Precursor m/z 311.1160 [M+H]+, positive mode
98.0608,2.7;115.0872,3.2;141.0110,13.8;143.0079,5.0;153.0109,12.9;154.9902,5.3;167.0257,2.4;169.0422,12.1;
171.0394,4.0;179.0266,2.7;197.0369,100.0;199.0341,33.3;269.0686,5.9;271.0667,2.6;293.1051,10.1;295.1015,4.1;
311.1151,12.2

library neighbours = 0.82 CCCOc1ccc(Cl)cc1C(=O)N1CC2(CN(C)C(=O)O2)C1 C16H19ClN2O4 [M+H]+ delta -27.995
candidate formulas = C15H19ClN2O3 (+1.0 ppm), C11H12F2N8O (-4.8 ppm), C13H15F5N2O (-5.6 ppm), C15H22Cl2F2 (+6.6 ppm), C11H15ClN8O (+9.6 ppm); 45 CHNOPSFCl formulas within 10 ppm
formula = C15H19ClN2O3
fragments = 197.0369 C10H10ClO2+, 153.0109 C8H6ClO+, 141.0110 C7H6ClO+
smiles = CCCOc1ccc(Cl)cc1C(=O)NCC1CCC(=O)N1
instrument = Bruker timsTOF Pro 2
collision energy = 20 eV
ccs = 178.0
